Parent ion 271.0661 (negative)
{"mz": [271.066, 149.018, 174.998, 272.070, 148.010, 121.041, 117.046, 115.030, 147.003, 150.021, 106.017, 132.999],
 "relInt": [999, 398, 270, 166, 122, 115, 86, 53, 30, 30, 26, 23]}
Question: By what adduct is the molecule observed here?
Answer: [M-H]-
Question: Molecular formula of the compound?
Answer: C13H12N4OS
Question: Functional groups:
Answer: amide; benzene ring; pyrazole
Question: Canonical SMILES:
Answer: Cn1cc(CC(=O)Nc2ccc3sncc3c2)cn1
Question: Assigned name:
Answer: N-(1,2-benzothiazol-5-yl)-2-(1-methyl-1H-pyrazol-4-yl)acetamide
Question: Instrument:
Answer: Bruker timsTOF Pro 2
Question: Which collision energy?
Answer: 20/40/60 eV combined
Question: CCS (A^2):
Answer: 167.1
